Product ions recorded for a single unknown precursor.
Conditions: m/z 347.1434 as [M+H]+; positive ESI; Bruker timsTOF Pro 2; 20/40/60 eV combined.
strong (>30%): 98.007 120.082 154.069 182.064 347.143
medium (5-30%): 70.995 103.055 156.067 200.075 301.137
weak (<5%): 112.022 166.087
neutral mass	346.1351
precursor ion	C18H23N2O3S+
formula	C18H22N2O3S
rdbe	9
name	2-[2-(2-tert-butyl-1,3-thiazol-4-yl)acetamido]-3-phenylpropanoic acid
smiles	CC(C)(C)c1nc(CC(=O)NC(Cc2ccccc2)C(=O)O)cs1
